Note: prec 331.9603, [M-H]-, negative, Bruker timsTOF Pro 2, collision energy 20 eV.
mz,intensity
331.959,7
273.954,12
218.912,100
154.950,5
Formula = C11H12BrNO4S
Rdbe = 6
Groups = carboxylic acid; sulfonamide; benzene ring; aryl bromide
Smiles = C=CCN(CC(=O)O)S(=O)(=O)c1ccc(Br)cc1
